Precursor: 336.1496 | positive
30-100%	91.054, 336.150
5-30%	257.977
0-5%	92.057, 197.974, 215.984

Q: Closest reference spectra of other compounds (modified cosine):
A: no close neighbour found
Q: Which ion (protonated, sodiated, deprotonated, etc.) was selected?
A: [M+NH4]+
Q: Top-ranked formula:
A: C15H18N4O2S
Q: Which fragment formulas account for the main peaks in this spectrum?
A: 91.054 C7H7+
Q: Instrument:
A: Orbitrap ID-X
Q: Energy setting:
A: NCE 20%
